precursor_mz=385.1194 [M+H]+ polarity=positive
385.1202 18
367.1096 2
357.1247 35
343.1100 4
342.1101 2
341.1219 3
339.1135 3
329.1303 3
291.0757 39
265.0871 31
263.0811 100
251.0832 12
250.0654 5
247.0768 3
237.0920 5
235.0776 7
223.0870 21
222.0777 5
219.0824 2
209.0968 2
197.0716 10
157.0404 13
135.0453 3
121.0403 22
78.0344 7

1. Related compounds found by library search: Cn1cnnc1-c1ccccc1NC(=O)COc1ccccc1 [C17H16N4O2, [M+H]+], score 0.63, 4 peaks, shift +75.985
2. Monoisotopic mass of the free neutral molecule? 384.1110
3. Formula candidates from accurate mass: C13H25N2O7PS (+0.3 ppm), C23H16N2O4 (+2.9 ppm), C21H13FN6O (-3.6 ppm); 155 CHNOPSFCl formulas within 10 ppm
4. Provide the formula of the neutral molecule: C23H16N2O4
5. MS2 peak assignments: 357.1247 C22H17N2O3+; 291.0757 C17H11N2O3+; 265.0871 C17H13O3+; 263.0811 C16H11N2O2+; 251.0832 C15H11N2O2+; 235.0776 C16H11O2+; 197.0716 C12H9N2O+; 121.0403 C6H5N2O+
6. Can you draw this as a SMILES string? Cc1ccc2oc3c(c(=O)c2c1)C(c1cccc(O)c1)N(c1ccccn1)C3=O
7. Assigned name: 1-(3-hydroxyphenyl)-7-methyl-2-(pyridin-2-yl)-1H,2H,3H,9H-chromeno[2,3-c]pyrrole-3,9-dione
8. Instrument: Bruker timsTOF Pro 2
9. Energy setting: 40 eV
